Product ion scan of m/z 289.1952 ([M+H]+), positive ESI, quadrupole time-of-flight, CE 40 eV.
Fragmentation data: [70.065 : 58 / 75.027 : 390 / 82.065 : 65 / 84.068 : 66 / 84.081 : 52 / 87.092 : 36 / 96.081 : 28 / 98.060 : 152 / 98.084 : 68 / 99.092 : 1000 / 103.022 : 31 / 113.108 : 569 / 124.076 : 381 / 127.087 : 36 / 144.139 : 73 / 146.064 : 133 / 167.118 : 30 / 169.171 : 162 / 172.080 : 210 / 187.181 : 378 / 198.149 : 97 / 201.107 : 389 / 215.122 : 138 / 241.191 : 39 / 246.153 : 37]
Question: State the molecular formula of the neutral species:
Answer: C14H28N2O2S
Question: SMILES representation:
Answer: CSCCC(=O)N1CCN(CC(O)C(C)(C)C)CC1
Question: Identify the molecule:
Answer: 1-[4-(2-hydroxy-3,3-dimethylbutyl)piperazin-1-yl]-3-(methylsulfanyl)propan-1-one
